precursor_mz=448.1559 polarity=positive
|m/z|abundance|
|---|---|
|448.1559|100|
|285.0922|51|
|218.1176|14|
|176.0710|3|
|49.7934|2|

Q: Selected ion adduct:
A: [M+H]+
Q: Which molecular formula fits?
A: C23H27Cl2N3O2
Q: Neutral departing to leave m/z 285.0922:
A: C9H9NO2
Q: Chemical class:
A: Piperazines
Q: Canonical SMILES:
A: O=C1CCc2ccc(OCCCCN3CCN(c4cccc(Cl)c4Cl)CC3)cc2N1
Q: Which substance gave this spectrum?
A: Aripiprazole
Q: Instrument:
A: Orbitrap ID-X
Q: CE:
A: 20% (normalized)
